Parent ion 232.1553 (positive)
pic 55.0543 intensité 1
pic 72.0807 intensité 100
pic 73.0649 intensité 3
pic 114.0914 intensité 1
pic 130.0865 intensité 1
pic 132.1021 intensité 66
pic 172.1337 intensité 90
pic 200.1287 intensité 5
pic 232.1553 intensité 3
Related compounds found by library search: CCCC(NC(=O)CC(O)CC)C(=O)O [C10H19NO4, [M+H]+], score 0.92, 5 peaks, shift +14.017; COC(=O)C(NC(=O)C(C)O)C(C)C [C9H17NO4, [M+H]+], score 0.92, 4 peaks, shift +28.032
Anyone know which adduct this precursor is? [M+H]+
Anyone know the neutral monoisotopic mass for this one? 231.1471
Molecular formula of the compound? C11H21NO4
Proposed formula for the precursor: C11H22NO4+
Number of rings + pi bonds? 2
Which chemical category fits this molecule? Organic acids and derivatives > Carboxylic acids and derivatives > Amino acids, peptides, and analogues
Can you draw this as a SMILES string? COC(=O)C(NC(=O)C(O)C(C)C)C(C)C
Instrument: Orbitrap ID-X
Collision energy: 20% (normalized)
